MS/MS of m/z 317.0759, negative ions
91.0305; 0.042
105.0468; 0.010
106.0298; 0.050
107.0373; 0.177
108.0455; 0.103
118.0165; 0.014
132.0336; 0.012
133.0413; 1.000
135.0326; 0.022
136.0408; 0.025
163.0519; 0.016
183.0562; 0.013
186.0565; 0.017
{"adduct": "[M-H]-", "formula": "C13H13F3N2O4", "precursor_ion": "C13H12F3N2O4-", "smiles": "Cc1cc(=O)[nH]cc1C(=O)N1CC(C(=O)O)C(C(F)(F)F)C1", "instrument": "Bruker timsTOF Pro 2", "collision_energy": "60 eV", "ccs": "164.4"}
